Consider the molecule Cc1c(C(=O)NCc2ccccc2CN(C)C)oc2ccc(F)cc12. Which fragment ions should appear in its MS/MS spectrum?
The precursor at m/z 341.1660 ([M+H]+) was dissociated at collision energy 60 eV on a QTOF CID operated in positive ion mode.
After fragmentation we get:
**MAJOR** 177.0354 121.0453 101.0390
**MODERATE** 149.0405 133.0454 118.0654 105.0704 75.0232
**MINOR** 129.0451 103.0545 91.0541 79.0544 77.0387
